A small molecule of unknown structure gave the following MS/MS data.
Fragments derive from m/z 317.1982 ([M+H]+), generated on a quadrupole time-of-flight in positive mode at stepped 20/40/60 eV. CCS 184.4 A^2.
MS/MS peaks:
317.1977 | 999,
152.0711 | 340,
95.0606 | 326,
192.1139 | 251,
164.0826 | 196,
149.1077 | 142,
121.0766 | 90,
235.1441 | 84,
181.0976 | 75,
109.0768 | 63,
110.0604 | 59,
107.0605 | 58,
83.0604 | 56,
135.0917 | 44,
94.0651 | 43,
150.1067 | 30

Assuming [M+H]+, what neutral mass results? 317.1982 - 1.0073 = 316.1909 Da.
Neutral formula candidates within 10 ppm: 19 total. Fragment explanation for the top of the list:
C15H29N2O3P -2.1 ppm, 94%
C17H24N4O2 +3.2 ppm, 98%
C12H25ClN8 +5.9 ppm, 77%
C10H21FN10O +8.0 ppm, 76%
On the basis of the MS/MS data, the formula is C17H24N4O2 (+3.2 ppm; 8 rings and double bonds).
Fragment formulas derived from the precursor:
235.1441 C13H19N2O2+, loss of C4H6N2
192.1139 C10H14N3O+, loss of C7H11NO
164.0826 C8H10N3O+, loss of C9H15NO
152.0711 C8H10NO2+, loss of C9H15N3
149.1077 C9H13N2+, loss of C8H12N2O2
121.0766 C7H9N2+, loss of C10H16N2O2
95.0606 C5H7N2+, loss of C12H18N2O2
Proposed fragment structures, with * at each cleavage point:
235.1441 *C1CCN(C(=O)c2cc(C(C)(C)C)on2)CC1
192.1139 *C(=O)N1CCC(c2c[nH]nc2C)CC1
152.0711 *C(=O)c1cc(C(C)(C)C)on1
149.1077 *CCC(CC*)c1c[nH]nc1C
What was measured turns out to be Cc1n[nH]cc1C1CCN(C(=O)c2cc(C(C)(C)C)on2)CC1, i.e. C17H24N4O2.
